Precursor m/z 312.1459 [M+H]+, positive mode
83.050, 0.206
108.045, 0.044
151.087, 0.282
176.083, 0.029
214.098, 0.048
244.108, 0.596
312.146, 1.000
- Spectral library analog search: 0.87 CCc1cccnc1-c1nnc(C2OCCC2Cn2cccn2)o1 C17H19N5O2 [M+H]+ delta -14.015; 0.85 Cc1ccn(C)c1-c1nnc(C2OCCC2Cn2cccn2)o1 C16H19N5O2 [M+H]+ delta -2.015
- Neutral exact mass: 311.1382
- Formulas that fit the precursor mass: C16H17N5O2 (+1.3 ppm), C8H18F5N5O2 (+1.8 ppm), C12H22FNO7 (+1.9 ppm), C11H17F4N5O (+5.5 ppm), C13H21N5O2S (-9.6 ppm); 28 CHNOPSFCl formulas within 10 ppm
- Formula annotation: C16H17N5O2
- Which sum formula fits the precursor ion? C16H18N5O2+
- For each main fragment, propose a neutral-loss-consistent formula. 244.108 C13H14N3O2+, 214.098 C12H12N3O+, 151.087 C8H11N2O+, 108.045 C6H6NO+, 83.050 C5H7O+
- List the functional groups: pyridine; pyrazole
- Any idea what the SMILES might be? C1(Cn2cccn2)CCOC1c1nnc(-c2ncccc2C)o1
- Instrument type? Bruker timsTOF Pro 2
- Collision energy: 20 eV
- Collision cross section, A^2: 170.6
